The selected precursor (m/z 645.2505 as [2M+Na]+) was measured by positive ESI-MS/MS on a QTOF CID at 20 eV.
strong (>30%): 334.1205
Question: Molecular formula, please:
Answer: C14H21N3O3S
